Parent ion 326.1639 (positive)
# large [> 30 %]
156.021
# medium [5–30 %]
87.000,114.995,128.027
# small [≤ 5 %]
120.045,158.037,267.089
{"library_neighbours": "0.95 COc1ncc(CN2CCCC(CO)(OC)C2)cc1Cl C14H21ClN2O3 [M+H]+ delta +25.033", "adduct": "[M+H]+", "candidate_formulas": "C14H29ClNO3P (-2.3 ppm), C16H24ClN3O2 (+2.8 ppm), C11H25Cl2N7 (+5.5 ppm), C13H24FNO7 (+9.1 ppm); 31 CHNOPSFCl formulas within 10 ppm", "formula": "C16H24ClN3O2", "fragments": "156.021 C7H7ClNO+, 128.027 C6H7ClN+", "rdbe": "6", "smiles": "COc1ncc(CN2CCCC(C(=O)NC(C)C)C2)cc1Cl", "name": "(3S)-1-[(5-chloro-6-methoxypyridin-3-yl)methyl]-N-(propan-2-yl)piperidine-3-carboxamide", "instrument": "Bruker timsTOF Pro 2", "collision_energy": "40 eV", "ccs": "180.1"}
